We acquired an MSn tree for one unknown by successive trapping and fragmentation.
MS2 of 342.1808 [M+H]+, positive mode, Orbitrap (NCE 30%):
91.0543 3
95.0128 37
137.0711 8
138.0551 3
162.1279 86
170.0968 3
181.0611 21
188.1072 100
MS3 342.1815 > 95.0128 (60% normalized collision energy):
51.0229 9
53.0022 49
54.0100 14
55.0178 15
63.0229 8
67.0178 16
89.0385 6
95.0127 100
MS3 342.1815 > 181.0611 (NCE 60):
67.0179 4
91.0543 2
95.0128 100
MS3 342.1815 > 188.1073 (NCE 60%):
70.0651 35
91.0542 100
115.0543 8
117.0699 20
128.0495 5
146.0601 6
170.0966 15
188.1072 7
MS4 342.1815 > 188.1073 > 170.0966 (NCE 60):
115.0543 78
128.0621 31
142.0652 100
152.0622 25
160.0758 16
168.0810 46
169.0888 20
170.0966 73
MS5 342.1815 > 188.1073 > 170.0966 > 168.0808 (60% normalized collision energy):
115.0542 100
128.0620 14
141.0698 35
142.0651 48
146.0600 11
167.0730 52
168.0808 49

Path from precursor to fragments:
C19H24N3O3+ -(C14H21N3O)-> C5H3O2+
C19H24N3O3+ -(C11H15N)-> C8H9N2O3+
C19H24N3O3+ -(C7H10N2O2)-> C12H14NO+ -(H2O)-> C12H12N+ -(H2)-> C12H10N+
Q: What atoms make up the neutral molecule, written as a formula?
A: C19H23N3O3
Q: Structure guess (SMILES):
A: O=C(NCCNC(=O)N1CCCC1Cc1ccccc1)c1ccco1
